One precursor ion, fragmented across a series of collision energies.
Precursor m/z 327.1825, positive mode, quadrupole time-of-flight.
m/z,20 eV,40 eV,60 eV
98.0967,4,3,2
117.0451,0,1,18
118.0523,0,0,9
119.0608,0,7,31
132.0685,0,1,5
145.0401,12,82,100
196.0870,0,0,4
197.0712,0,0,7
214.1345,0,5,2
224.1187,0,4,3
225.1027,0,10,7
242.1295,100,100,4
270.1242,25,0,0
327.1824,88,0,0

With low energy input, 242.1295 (C14H16N3O+) is the prominent product ion; with high energy input, 145.0401 (C8H5N2O+) is.
The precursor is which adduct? [M+H]+
Fragment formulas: 270.1242 C15H16N3O2+, 242.1295 C14H16N3O+, 225.1027 C14H13N2O+, 145.0401 C8H5N2O+, 119.0608 C7H7N2+, 117.0451 C7H5N2+
From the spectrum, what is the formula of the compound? C18H22N4O2
Tentative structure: C=CCNC(=O)C1(NC(=O)c2c[nH]c3ncccc23)CCCCC1
